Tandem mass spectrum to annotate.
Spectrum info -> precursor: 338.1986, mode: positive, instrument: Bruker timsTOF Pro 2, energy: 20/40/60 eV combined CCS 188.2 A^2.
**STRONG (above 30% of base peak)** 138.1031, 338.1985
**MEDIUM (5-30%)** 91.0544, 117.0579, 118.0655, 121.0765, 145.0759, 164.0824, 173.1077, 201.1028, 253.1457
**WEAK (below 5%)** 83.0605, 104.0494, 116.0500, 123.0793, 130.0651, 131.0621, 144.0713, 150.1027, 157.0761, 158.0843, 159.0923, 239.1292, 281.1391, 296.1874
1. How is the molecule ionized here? [M+H]+
2. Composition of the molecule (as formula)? C19H23N5O
3. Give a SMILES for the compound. CCc1nc(C)cc(NC2CC(=O)N(C3CC3)C2c2cccnc2)n1
